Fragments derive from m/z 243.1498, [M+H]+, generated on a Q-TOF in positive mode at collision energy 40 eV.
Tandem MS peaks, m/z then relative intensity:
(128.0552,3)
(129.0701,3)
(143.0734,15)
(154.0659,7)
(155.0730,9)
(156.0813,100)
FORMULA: C15H18N2O
SMILES: CCCNC(=O)CCc1ccnc2ccccc12
